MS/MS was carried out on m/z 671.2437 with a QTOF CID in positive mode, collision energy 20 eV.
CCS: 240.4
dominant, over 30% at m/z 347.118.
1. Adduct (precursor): [2M+Na]+
2. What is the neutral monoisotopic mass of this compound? 324.1274
3. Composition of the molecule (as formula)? C19H17FN2O2
